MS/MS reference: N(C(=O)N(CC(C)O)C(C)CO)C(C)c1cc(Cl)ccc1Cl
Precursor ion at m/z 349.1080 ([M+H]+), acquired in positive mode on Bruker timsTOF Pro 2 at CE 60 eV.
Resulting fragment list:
70.064	7 (C4H8N+)
75.023	12 (C6H3+)
76.076	9 (C3H10NO+)
81.070	8
98.096	56 (C6H12N+)
101.040	41 (C8H5+)
102.047	100 (C8H6+)
116.107	51 (C6H14NO+)
134.118	17 (C6H16NO2+)
137.015	85 (C8H6Cl+)
138.023	20 (C8H7Cl+)
172.993	34 (C8H7Cl2+)
CCS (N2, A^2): 180.2
